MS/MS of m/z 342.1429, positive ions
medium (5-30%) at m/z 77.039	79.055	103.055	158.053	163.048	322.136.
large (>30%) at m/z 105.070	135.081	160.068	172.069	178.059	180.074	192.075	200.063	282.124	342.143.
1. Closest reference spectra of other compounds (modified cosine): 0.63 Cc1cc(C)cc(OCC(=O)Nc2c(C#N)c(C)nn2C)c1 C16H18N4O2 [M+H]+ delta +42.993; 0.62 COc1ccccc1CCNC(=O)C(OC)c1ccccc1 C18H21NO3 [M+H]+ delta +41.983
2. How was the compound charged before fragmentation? [M+H]+
3. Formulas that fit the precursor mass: C16H18F3N3O2 (+1.5 ppm), C14H15N9O2 (+2.2 ppm), C18H19N3O4 (-5.7 ppm), C11H25ClN5O3P (-8.0 ppm); 57 CHNOPSFCl formulas within 10 ppm
4. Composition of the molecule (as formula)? C16H18F3N3O2
5. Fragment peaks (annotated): 282.124 C16H16N3O2+; 200.063 C8H8F2N3O+; 192.075 C7H9F3N3+; 180.074 C6H9F3N3+; 178.059 C6H7F3N3+; 172.069 C7H8F2N3+; 160.068 C6H8F2N3+; 105.070 C8H9+
6. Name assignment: N-[1,3-dimethyl-4-(trifluoromethyl)-1H-pyrazol-5-yl]-2-(3,5-dimethylphenoxy)acetamide
7. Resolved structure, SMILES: Cc1cc(C)cc(OCC(=O)Nc2c(C(F)(F)F)c(C)nn2C)c1
8. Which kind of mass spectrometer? Bruker timsTOF Pro 2
9. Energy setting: stepped 20/40/60 eV
10. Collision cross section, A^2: 181.5
